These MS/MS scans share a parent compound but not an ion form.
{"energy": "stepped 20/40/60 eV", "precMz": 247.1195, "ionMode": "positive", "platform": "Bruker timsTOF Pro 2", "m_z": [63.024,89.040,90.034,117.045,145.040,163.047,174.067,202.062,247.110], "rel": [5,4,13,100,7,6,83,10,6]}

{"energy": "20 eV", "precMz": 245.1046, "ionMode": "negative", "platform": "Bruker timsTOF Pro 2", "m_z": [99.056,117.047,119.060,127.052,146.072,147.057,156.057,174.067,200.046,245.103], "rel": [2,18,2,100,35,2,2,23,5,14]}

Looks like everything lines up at 246.1122 from 247.1195 as [M+H]+; 246.1119 from 245.1046 as [M-H]- neutral.
FORMULA	C12H14N4O2
FRAGMENTS	from the [M+H]+ precursor, 202.062 C10H8N3O2+; 174.067 C9H8N3O+; 145.040 C8H5N2O+; 117.045 C7H5N2+; 90.034 C6H4N+
NAME	2-[(5-cyano-6-methylpyridin-2-yl)formamido]-N-ethylacetamide
SMILES	CCNC(=O)CNC(=O)c1ccc(C#N)c(C)n1
